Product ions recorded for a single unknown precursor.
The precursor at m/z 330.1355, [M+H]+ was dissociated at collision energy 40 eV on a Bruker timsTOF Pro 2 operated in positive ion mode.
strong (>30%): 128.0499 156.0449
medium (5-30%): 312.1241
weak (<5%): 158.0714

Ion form [M+H]+; neutral M computed as 330.1355 - 1.0073 = 329.1282.
formula_candidates=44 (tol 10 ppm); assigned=C19H15N5O; error=+1.7 ppm; rdbe=15
Fragment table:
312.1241 C19H14N5+, loss of water (H2O)
156.0449 C10H6NO+, loss of C9H10N4
128.0499 C9H6N+, loss of C10H10N4O
Putative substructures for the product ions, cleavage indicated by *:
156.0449 *C(=O)c1cccc2cccnc12
128.0499 *c1cccc2cccnc12
Annotation: Cn1cnc(-c2cccc(NC(=O)c3cccc4cccnc34)c2)n1, C19H15N5O
Similar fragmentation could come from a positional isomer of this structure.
